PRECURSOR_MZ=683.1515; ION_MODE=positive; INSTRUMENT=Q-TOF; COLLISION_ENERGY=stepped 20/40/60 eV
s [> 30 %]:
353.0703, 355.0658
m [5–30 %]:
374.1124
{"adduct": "[2M+Na]+", "formula": "C14H19ClN2O3S"}
